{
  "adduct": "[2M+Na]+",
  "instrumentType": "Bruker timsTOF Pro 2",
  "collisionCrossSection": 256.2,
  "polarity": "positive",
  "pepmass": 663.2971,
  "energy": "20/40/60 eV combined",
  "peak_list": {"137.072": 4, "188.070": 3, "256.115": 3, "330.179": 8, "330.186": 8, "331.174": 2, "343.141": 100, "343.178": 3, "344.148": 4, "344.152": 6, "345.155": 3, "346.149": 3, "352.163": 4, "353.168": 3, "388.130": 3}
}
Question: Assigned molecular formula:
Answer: C20H20N2O2
Question: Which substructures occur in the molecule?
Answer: amide, phenol, nitrile, benzene ring
Question: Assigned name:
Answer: N-[(4-cyanophenyl)methyl]-3-hydroxy-N-methyl-5,6,7,8-tetrahydronaphthalene-2-carboxamide
Question: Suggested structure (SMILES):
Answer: CN(Cc1ccc(C#N)cc1)C(=O)c1cc2c(cc1O)CCCC2
